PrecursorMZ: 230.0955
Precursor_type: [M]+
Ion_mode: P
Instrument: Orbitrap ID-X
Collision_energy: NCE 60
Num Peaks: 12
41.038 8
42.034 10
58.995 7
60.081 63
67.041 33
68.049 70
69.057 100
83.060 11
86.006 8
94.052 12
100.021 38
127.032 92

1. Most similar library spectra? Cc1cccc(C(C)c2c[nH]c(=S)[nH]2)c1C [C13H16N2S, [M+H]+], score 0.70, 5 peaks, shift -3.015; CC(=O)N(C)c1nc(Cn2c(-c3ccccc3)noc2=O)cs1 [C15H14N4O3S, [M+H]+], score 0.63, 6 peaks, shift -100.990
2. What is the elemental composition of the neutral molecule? C9H16N3O2S+
3. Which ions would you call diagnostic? 60.081 = protonated trimethylamine
4. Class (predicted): Carboxylic acids and derivatives / Amino acids, peptides, and analogues
5. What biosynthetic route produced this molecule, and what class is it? Alkaloids; Histidine alkaloids
6. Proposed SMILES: C[N+](C)(C)C(Cc1c[nH]c(=S)[nH]1)C(=O)O
7. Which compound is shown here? trimethyl-[(2S)-1-oxidanyl-1-oxidanylidene-3-(2-sulfanylidene-1,3-dihydroimidazol-4-yl)propan-2-yl]azanium
8. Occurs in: Caenorhabditis elegans
